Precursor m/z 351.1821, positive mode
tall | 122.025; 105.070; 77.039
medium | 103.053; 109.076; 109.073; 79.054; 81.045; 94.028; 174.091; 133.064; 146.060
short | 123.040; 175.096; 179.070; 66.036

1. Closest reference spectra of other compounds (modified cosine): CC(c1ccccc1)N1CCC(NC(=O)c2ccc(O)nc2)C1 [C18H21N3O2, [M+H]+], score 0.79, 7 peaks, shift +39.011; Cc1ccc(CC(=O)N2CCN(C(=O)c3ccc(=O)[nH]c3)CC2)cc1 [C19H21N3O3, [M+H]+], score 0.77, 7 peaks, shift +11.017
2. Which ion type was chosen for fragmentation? [M+H]+
3. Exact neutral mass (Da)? 350.1743
4. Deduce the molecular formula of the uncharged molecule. C20H22N4O2
5. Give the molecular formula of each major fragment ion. 122.025 C6H4NO2+, 109.076 C6H9N2+, 105.070 C8H9+, 103.053 C8H7+, 77.039 C6H5+
6. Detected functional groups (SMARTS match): amide; benzene ring; pyridine; pyrazole
7. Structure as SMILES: CC(Oc1ccc(C(=O)NCCCn2cccn2)cn1)c1ccccc1
8. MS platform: Bruker timsTOF Pro 2
9. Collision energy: 60 eV
10. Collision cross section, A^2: 187.1
